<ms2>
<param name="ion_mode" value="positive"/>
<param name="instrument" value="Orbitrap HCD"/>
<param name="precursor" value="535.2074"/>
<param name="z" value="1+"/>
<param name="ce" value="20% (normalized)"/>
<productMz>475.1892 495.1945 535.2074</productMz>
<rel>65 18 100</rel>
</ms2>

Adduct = [M+H]+
Formula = C28H25F3N6O2
Fragments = 495.1945 C28H24FN6O2+; 475.1892 C28H23N6O2+
Class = Imidazoquinolines
Smiles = C1CNCCN1c1ccc(-n2c(=O)n(C)c3cnc4ccc(-c5ccc(OC)nc5)cc4c32)cc1C(F)(F)F
